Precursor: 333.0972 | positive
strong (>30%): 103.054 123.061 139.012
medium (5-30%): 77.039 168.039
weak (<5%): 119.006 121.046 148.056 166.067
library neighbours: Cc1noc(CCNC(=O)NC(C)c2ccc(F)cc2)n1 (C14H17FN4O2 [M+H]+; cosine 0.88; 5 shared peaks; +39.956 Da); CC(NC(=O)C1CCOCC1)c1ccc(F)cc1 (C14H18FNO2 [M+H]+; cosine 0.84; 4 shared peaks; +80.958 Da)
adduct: [M+H]+
formula: C13H12F4N4O2
smiles: O=C(NCCc1ccc(F)cc1)NCc1nc(C(F)(F)F)no1
instrument: Bruker timsTOF Pro 2
collision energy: 40 eV
ccs: 162.8
